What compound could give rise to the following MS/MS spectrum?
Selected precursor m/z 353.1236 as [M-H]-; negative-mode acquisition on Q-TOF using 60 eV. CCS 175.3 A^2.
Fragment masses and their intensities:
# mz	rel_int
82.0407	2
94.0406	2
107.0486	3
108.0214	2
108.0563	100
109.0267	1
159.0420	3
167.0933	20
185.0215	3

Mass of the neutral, [M-H]- basis: 353.1236 + 1.0073 = 354.1309 Da
84 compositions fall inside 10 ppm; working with C16H17F3N4O2 (+1.5 ppm; RDBE 9).
Which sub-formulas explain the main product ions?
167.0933 C7H11N4O-, loss of C9H5F3O
159.0420 C8H6F3-, loss of C8H10N4O2
108.0563 C5H6N3-, loss of C11H10F3NO2
In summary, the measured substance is O=C(Cc1ccccc1C(F)(F)F)NCC1CCC(c2ncn[nH]2)O1, of composition C16H17F3N4O2.
